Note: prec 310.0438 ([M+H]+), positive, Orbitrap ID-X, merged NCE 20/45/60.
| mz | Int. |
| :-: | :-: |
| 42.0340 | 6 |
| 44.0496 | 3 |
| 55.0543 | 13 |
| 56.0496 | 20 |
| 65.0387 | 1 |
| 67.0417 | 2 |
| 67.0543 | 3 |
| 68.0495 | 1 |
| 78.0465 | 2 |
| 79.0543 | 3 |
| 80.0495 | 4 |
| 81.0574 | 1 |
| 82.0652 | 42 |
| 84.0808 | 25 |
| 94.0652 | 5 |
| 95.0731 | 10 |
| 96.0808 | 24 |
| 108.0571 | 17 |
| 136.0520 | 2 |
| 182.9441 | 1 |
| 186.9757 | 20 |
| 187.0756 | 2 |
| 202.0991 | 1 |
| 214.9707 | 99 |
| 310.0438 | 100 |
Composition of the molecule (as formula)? C14H16BrNO2
Report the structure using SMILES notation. COc1cc(Br)c2oc(C3CCNCC3)cc2c1
Exam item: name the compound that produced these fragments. Brofaromine
